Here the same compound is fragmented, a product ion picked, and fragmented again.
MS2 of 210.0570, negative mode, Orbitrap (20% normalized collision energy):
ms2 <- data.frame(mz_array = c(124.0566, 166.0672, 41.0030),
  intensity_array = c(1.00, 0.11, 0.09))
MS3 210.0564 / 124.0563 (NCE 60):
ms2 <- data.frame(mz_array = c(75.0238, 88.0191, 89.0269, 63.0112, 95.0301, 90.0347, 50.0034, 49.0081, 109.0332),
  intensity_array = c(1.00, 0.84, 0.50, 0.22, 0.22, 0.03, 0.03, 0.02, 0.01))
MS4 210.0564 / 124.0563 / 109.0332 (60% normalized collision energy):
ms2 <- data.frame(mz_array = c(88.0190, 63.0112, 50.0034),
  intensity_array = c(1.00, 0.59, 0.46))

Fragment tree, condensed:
C10H9FNO3-, minus C3H2O3 gives C7H7FN-, minus CH3 gives C6H4FN-
1. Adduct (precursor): [M-H]-
2. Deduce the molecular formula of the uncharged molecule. C10H10FNO3
3. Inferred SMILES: CC(=O)N(C)c1c(F)cccc1C(=O)O
